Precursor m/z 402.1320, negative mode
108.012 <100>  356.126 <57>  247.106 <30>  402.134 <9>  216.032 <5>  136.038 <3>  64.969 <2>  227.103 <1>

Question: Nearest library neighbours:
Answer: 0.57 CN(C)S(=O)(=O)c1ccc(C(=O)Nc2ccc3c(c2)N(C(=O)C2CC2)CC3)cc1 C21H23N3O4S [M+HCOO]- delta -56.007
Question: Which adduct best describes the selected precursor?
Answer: [M+HCOO]-
Question: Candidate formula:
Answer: C13H22F3N3O3S
Question: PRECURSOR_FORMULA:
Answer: C14H23F3N3O5S-
Question: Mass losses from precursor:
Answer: CH2O2 (formic acid from the adduct) to 356.126
Question: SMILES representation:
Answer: CCC=CCNC(=O)N1CC(C(F)(F)F)C(S(=O)(=O)N(C)C)C1
Question: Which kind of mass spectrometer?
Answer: Bruker timsTOF Pro 2
Question: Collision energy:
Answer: 20 eV
Question: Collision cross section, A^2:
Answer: 183.8
